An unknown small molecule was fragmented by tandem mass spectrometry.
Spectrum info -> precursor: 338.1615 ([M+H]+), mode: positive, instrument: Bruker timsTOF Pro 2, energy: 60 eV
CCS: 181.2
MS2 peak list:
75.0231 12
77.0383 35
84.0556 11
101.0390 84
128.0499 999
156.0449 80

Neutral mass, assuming [M+H]+: 338.1615 - 1.0073 = 337.1542 Da.
38 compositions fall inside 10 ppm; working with C18H19N5O2 (+1.0 ppm; RDBE 12).
Subformula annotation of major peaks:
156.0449 C10H6NO+, loss of C8H14N4O
128.0499 C9H6N+, loss of C9H14N4O2
77.0383 C6H5+, loss of C12H15N5O2; phenyl
The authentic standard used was 4-[(2S,4R)-4-methoxy-2-(4-methyl-4H-1,2,4-triazol-3-yl)pyrrolidine-1-carbonyl]isoquinoline, C18H19N5O2, SMILES C1C(OC)CC(c2nncn2C)N1C(=O)c1cncc2ccccc12.
